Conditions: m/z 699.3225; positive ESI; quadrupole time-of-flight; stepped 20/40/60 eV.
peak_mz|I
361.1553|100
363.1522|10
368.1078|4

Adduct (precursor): [2M+Na]+
What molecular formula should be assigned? C17H26N2O3S
